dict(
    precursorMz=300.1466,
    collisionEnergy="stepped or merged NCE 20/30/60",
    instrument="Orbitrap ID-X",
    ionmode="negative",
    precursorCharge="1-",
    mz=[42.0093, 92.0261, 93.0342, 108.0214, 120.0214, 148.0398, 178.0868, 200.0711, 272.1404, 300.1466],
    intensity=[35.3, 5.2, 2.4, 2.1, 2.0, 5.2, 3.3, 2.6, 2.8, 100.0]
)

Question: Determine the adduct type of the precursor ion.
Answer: [M-H]-
Question: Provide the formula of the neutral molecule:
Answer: C15H19N5O2
Question: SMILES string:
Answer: CC(C)Oc1ccc(C(=O)N2CCC(c3nn[nH]n3)C2)cc1
